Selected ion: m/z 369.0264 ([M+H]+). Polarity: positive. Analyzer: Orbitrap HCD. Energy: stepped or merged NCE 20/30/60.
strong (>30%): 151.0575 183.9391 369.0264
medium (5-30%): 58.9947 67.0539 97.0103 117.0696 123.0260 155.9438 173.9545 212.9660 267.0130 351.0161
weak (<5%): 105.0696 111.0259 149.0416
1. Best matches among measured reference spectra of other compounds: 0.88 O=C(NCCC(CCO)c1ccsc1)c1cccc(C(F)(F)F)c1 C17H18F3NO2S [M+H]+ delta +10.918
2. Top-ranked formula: C15H17BrN2O2S
3. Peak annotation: 183.9391 C6H3BrNO+, 151.0575 C9H11S+, 123.0260 C7H7S+
4. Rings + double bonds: 8
5. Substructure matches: amide; alcohol; pyridine; thiophene; aryl bromide
6. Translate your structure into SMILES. O=C(NCCC(CCO)c1cccs1)c1cncc(Br)c1
